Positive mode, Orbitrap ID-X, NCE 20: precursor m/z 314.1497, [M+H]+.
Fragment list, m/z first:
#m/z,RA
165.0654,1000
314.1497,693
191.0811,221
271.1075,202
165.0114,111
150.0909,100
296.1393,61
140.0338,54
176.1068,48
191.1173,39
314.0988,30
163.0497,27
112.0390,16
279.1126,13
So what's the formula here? C17H19N3O3. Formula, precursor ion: C17H20N3O3+. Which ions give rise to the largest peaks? 271.1075 C15H15N2O3+, 191.0811 C10H11N2O2+, 165.0654 C8H9N2O2+. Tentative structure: COc1cccc(N2CCN(C(=O)c3cccc(=O)[nH]3)CC2)c1.
